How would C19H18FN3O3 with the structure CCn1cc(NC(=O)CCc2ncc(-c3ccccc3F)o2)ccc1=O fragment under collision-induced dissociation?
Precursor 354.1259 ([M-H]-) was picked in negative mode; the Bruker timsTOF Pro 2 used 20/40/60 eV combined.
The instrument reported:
# mass/charge intensity Annotation
1 108.033 14 C5H4N2O-
2 131.038 29
3 135.020 5 C6H3N2O2-
4 144.046 8 C9H6NO-
5 170.061 51 C11H8NO-
6 190.067 12 C11H9FNO-
7 334.120 8 C19H16N3O3-
8 354.126 100 C19H17FN3O3-
